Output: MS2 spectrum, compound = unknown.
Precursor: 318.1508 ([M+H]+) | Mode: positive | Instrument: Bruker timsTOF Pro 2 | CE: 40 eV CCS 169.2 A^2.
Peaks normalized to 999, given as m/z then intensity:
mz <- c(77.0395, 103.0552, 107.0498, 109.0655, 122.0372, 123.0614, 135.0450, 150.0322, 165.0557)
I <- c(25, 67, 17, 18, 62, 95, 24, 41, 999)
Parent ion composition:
C18H21FNO3+
Q: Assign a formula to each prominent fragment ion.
165.0557 C9H9O3+; 123.0614 C8H8F+
Which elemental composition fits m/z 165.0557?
C9H9O3+
Which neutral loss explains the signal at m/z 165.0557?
C9H12FN
Top-ranked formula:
C18H20FNO3
Q: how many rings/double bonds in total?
9
Tentative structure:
COc1ccc(C(=O)N(C)CCc2ccccc2F)c(OC)c1
What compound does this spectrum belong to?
N-[2-(2-fluorophenyl)ethyl]-2,4-dimethoxy-N-methylbenzamide
